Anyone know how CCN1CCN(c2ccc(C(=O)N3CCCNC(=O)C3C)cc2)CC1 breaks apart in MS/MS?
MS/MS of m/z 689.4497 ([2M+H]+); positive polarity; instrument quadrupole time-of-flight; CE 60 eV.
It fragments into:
> x:91.054 i:3
> x:99.092 i:5
> x:100.077 i:3
> x:109.064 i:5
> x:116.107 i:6
> x:123.044 i:24
> x:127.089 i:6
> x:142.123 i:33
> x:166.087 i:19
> x:180.103 i:3
> x:192.101 i:5
> x:217.134 i:100
> x:221.129 i:20
> x:223.148 i:4
> x:345.229 i:3
CCS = 273.9
